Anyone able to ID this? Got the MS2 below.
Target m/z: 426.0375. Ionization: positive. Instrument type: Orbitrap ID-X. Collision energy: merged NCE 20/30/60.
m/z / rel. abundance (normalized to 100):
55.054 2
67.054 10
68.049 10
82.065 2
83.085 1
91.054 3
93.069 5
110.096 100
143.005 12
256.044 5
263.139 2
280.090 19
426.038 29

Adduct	[M+H]+
Neutral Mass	425.0306
Diagnostic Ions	91.054 = benzyl/tropylium
Formula	C18H18BrClFN3O
Smiles	O=C(Cc1c(F)cccc1Cl)N1C2CCC1CC(n1cc(Br)cn1)C2
